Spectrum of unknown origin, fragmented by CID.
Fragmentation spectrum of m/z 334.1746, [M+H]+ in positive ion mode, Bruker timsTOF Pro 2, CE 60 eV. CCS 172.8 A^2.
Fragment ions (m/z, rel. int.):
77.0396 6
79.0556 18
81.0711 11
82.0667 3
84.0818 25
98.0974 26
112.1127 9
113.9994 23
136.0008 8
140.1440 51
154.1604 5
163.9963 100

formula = C15H22F3N3O2
smiles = CCCCN1CCCCC1CNC(=O)c1ncoc1C(F)(F)F
name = N-[(1-butylpiperidin-2-yl)methyl]-5-(trifluoromethyl)-1,3-oxazole-4-carboxamide
